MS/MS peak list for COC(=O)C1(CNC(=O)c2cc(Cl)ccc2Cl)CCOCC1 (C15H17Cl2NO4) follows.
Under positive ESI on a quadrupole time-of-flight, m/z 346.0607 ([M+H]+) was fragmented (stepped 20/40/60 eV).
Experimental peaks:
(172.9564, 100) "C7H3Cl2O+"
(97.0652, 56) "C6H9O+"
(286.0404, 47) "C13H14Cl2NO2+"
(314.0353, 44) "C14H14Cl2NO3+"
(144.9615, 35) "C6H3Cl2+"
(256.0300, 14) "C12H12Cl2NO+"
(108.9847, 8) "C6H2Cl+"
(189.9826, 7) "C7H6Cl2NO+"
(79.0542, 5) "C6H7+"
(69.0703, 3) "C5H9+"
Collision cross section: 174.3
